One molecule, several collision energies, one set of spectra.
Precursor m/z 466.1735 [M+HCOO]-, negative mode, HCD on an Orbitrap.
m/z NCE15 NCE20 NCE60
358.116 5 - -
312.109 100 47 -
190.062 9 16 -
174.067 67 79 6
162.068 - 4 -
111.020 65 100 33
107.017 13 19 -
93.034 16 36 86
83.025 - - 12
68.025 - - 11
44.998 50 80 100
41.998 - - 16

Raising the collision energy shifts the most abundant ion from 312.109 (C15H14N5O3-) to 44.998 (CHO2-).
Question: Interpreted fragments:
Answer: 312.109 C15H14N5O3-, 174.067 C9H8N3O-, 111.020 C4H3N2O2-, 93.034 C6H5O-, 83.025 C3H3N2O-, 68.025 C2H2N3-, 44.998 CHO2-, 41.998 CNO-
Question: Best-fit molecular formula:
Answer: C22H23N5O4
Question: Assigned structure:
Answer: O=C(NCC(=O)N1CC(n2cc(COc3ccccc3)nn2)C1)OCc1ccccc1
